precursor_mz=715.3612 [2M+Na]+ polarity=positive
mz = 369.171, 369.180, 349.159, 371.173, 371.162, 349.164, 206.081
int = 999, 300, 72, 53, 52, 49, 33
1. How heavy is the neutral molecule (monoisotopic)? 346.1857
2. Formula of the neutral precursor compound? C20H24F2N2O
3. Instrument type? Bruker timsTOF Pro 2
4. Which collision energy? 40 eV
5. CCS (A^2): 257.3
